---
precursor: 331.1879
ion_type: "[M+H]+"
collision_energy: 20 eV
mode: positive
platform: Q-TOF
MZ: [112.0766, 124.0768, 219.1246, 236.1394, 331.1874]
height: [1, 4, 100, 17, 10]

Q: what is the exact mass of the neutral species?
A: 330.1804
Q: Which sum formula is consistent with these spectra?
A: C16H22N6O2
Q: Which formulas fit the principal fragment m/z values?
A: 236.1394 C12H18N3O2+, 219.1246 C11H15N4O+, 124.0768 C7H10NO+
Q: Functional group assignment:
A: amide; tertiary amine; piperidine; pyrimidine
Q: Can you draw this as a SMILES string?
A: o1nc(CCC)nc1CN1CCC(C(=O)Nc2ncccn2)CC1
